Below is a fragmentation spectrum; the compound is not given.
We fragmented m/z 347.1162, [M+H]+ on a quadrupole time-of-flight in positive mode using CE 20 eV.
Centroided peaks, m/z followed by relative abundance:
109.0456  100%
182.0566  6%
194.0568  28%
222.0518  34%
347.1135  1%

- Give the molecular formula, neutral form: C16H15FN4O4
- Structure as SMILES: N#Cc1cn(CCO)c(=O)n(CC(=O)NCc2ccc(F)cc2)c1=O
